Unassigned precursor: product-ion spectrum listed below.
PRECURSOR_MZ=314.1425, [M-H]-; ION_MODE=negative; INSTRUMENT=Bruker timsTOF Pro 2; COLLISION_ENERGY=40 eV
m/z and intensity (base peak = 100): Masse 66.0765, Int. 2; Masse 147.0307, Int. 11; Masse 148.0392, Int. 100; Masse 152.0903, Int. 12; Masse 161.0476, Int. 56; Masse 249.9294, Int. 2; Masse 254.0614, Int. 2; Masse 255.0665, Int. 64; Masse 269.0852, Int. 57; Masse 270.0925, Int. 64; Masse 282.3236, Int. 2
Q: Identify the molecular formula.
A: C16H18FN5O
Q: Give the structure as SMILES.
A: Cc1noc2ncnc(NCc3ccc(F)c(CN(C)C)c3)c12
